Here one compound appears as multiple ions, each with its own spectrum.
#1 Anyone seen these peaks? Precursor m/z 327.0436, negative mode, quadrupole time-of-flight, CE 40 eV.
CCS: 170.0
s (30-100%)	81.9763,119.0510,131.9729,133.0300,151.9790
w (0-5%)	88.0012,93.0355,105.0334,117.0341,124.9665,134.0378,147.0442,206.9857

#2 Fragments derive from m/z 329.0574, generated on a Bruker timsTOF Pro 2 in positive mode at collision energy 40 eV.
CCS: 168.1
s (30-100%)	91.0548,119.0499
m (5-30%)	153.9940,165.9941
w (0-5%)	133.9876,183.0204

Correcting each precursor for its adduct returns 328.0509 from 327.0436 as [M-H]-, 328.0501 from 329.0574 as [M+H]+.
Question: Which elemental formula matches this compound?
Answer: C14H11F3N2O2S
Question: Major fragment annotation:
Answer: from the [M-H]- precursor, 151.9790 C4HF3NS-; 133.0300 C8H5O2-; 131.9729 C4F2NS-; 117.0341 C8H5O-
Question: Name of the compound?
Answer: N-{[4-(trifluoromethyl)-1,3-thiazol-2-yl]methyl}-2,3-dihydro-1-benzofuran-3-carboxamide
Question: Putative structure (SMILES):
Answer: O=C(NCc1nc(C(F)(F)F)cs1)C1COc2ccccc21
